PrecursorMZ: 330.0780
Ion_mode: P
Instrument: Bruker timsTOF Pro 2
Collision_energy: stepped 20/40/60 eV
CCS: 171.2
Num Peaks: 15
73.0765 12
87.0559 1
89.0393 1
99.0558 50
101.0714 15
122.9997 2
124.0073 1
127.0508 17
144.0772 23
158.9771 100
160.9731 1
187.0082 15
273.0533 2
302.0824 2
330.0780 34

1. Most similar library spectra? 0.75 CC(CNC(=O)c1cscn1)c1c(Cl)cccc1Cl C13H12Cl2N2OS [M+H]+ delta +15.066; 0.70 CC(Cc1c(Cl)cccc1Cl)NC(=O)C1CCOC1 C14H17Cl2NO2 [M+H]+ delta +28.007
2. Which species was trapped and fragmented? [M+H]+
3. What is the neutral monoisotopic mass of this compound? 329.0698
4. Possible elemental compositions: C14H17Cl2N3O2 (+2.9 ppm), C9H15Cl2F2N7 (-8.1 ppm), C10H17FNO8P (+9.5 ppm), C15H11F4NO3 (+9.8 ppm); 77 CHNOPSFCl formulas within 10 ppm
5. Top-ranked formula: C14H17Cl2N3O2
6. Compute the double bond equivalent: 7
7. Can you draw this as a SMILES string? CC(Cc1ccc(Cl)cc1Cl)NC(=O)N1CCNC(=O)C1
